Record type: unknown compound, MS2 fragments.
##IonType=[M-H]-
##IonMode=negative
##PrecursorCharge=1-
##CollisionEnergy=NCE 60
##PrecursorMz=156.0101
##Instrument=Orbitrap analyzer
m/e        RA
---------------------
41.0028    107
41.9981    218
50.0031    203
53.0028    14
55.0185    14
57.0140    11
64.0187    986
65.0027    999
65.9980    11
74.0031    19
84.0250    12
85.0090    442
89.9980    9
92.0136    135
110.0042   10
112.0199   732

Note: [M-H]- assumed; M = 156.0101 + 1.0073 = 157.0174 Da.
5 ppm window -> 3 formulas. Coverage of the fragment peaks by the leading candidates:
C3H9Cl2N3 +0.2 ppm, 0%
C4H6F3NS +0.5 ppm, 1%
C6H4FNO3 -0.9 ppm, 100%
Assigning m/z 112.0199 as C5H3FNO- works for C6H4FNO3; the same peak has no subformula in C4H6F3NS.
Assigned: C6H4FNO3; ppm error -0.9; rings + double bonds 5.
Fragment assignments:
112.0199 C5H3FNO-, loss of carbon dioxide (CO2)
92.0136 C5H2NO-, loss of CHFO2
64.0187 C4H2N-, loss of C2HFO3
41.9981 CNO-, loss of C5H3FO2; cyanate
Fragments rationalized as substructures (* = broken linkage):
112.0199 *c1cc(F)c[nH]c1=O
92.0136 *c1c[nH]c(=O)c(*)c1
Compound: 5-FLUORO-2-HYDROXYNICOTINIC ACID. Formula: C6H4FNO3. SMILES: O=C(O)c1cc(F)c[nH]c1=O.
